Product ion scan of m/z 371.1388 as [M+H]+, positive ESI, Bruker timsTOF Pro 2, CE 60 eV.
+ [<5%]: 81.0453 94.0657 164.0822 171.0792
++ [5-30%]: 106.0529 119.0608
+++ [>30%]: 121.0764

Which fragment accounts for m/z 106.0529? C6H6N2+. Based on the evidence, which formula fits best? C18H19ClN6O. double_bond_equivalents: 12. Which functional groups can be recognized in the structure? amide, pyridine, imidazole, pyrazole, aryl chloride. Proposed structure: Cc1cc(C)n(-c2ccc(Cl)c(C(=O)NC3CCn4ccnc4C3)n2)n1.
